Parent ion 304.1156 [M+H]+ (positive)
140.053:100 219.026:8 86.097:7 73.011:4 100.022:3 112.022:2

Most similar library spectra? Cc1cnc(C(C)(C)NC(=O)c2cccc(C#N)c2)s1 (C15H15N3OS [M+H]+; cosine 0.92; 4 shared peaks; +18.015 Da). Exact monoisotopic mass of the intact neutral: 303.1075. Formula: C12H21N3O2S2. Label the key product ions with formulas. 219.026 C7H11N2O2S2+; 140.053 C7H10NS+; 86.097 C5H12N+. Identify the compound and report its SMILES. Cc1csc(C(C)(C)NS(=O)(=O)N2CCCC2C)n1. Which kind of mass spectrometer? Bruker timsTOF Pro 2. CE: stepped 20/40/60 eV. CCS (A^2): 165.8.
